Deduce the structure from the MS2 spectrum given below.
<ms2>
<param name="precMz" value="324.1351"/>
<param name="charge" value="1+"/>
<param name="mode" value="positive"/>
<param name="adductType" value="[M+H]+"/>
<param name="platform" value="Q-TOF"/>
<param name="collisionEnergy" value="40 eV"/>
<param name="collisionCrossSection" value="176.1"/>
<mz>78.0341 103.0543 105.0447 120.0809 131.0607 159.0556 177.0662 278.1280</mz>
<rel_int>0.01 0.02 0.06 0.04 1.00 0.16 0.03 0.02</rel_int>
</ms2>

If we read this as [M+H]+, the neutral should be 324.1351 - 1.0073 = 323.1278 Da.
Exam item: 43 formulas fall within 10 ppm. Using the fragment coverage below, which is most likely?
C15H18FN3O4 -1.0 ppm, 100%
C16H22NO4P -2.5 ppm, 100%
C18H17N3O3 +2.6 ppm, 100%
C12H18N7O2P +5.8 ppm, 100%
Candidate C18H17N3O3 preferred (+2.6 ppm, RDBE 12); candidates such as C15H18FN3O4 achieve the same coverage only with more heteroatom kinds.
Key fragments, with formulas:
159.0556 C9H7N2O+, loss of C9H11NO2
131.0607 C8H7N2+, loss of C10H11NO3
120.0809 C8H10N+, loss of C10H8N2O3; phenylalanine immonium
The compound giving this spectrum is (2R)-2-(2-{imidazo[1,2-a]pyridin-2-yl}acetamido)-3-phenylpropanoic acid, C18H17N3O3, SMILES O=C(Cc1cn2ccccc2n1)NC(Cc1ccccc1)C(=O)O.
